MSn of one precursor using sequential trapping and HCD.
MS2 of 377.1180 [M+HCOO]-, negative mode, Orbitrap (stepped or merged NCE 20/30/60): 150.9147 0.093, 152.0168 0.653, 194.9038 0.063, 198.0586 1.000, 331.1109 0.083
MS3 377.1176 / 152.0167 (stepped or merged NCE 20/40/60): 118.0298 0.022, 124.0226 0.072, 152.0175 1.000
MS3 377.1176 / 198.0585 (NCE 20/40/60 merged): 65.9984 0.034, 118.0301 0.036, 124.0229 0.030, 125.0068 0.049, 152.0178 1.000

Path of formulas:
C18H21N2O5S-, minus C11H15NO4 gives C7H6NOS-
C18H21N2O5S-, minus C9H9NO3 gives C9H12NO2S-
1. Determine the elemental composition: C17H20N2O3S
2. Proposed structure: CCOC(=O)c1c(NC(=O)Nc2ccccc2C)sc(C)c1C
